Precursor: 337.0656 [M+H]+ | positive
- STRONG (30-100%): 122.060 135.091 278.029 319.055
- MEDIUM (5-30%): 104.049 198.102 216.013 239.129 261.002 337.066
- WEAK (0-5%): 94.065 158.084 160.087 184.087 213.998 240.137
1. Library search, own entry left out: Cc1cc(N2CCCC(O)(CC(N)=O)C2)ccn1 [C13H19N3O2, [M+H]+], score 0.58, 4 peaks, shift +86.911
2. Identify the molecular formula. C14H17BrN4O
3. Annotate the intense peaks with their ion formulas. 319.055 C14H16BrN4+, 239.129 C14H15N4+, 216.013 C7H11BrN3+, 160.087 C9H10N3+, 135.091 C8H11N2+, 122.060 C7H8NO+, 104.049 C7H6N+, 94.065 C6H8N+
4. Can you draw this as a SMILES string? Brc1c(C)nc(C)nc1N(C)CC(O)c1cccnc1
5. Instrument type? Orbitrap ID-X
6. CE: 30% (normalized)
